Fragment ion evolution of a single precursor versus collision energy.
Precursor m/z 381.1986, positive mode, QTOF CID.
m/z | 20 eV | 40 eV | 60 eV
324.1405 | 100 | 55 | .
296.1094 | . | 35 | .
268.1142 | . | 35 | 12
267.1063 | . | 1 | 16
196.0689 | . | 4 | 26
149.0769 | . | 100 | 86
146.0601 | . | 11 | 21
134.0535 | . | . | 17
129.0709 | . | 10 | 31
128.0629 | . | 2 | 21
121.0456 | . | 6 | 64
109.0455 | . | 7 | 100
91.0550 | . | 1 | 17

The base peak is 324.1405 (C20H19FNO2+) when the collision energy is low and 109.0455 (C7H6F+) when it is high.
{"adduct": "[M+H]+", "fragments": "324.1405 C20H19FNO2+, 296.1094 C18H15FNO2+, 268.1142 C17H15FNO+, 267.1063 C17H14FNO+, 149.0769 C10H10F+, 146.0601 C9H8NO+, 134.0535 C9H7F+, 121.0456 C8H6F+", "formula": "C23H25FN2O2", "smiles": "CN(Cc1ccc(C(=O)NC2CC2)cc1)C(=O)C1(c2cccc(F)c2)CCC1"}
